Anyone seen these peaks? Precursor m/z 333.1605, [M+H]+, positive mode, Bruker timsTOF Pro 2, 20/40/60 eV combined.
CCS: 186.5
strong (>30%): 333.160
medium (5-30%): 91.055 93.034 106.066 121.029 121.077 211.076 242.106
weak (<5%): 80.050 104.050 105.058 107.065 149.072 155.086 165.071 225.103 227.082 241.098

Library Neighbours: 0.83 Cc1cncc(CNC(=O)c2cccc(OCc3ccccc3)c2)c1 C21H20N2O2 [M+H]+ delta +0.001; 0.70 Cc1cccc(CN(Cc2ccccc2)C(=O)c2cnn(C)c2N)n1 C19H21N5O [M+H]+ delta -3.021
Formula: C21H20N2O2
Fragments: 121.077 C7H9N2+, 121.029 C7H5O2+, 91.055 C7H7+
Name: 3-(benzyloxy)-N-[1-(pyridin-3-yl)ethyl]benzamide
Smiles: c1ccc(COc2cccc(C(=O)NC(C)c3cccnc3)c2)cc1
